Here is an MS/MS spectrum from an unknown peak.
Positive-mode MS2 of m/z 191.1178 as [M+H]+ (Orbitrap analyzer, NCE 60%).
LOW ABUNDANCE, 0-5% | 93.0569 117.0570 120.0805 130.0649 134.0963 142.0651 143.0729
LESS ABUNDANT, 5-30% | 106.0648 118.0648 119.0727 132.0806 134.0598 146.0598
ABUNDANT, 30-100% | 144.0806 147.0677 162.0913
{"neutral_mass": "190.1106", "precursor_ion": "C11H15N2O+", "fragments": "162.0913 C10H12NO+, 147.0677 C9H9NO+, 146.0598 C9H8NO+, 144.0806 C10H10N+, 119.0727 C8H9N+", "formula": "C11H14N2O", "rdbe": "6", "groups": "secondary amine; pyridine; piperidine", "smiles": "c1cnc2c(c1)COC21CCNCC1"}
